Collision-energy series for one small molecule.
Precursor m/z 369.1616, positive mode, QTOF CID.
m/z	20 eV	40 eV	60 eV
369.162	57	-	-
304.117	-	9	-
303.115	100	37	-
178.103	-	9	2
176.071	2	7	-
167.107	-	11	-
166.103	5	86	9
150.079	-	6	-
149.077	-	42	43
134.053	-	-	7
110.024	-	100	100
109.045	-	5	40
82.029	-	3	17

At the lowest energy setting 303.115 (C16H16FN2O3+) is the base peak; at the highest, 110.024 (C5H4NO2+) is.
1. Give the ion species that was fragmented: [M+H]+
2. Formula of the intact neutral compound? C21H21FN2O3
3. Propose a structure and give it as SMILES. CC1c2ccc(F)cc2CCN1C(=O)CN1C(=O)C2C3C=CC(C3)C2C1=O
